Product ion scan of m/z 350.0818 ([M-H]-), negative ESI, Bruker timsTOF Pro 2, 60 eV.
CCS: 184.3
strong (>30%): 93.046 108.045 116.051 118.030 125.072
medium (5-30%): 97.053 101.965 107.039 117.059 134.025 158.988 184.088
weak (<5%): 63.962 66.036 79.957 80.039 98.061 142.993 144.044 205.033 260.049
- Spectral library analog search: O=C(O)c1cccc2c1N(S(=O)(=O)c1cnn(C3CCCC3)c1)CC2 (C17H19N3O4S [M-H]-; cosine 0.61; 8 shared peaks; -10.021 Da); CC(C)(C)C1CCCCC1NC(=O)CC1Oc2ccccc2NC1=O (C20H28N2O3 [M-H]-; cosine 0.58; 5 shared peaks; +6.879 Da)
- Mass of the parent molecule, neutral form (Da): 351.0889
- Candidate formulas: C15H17N3O5S (+0.5 ppm), C17H19Cl2N3O (-4.1 ppm), C13H16F3N3O3S (+7.5 ppm), C14H18N5O2PS (-8.0 ppm), C9H15F2N9S2 (+8.8 ppm); 100 CHNOPSFCl formulas within 10 ppm
- Chemical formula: C15H17N3O5S
- What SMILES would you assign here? COCCn1cc(S(=O)(=O)N2CCc3cccc(C(=O)O)c32)cn1
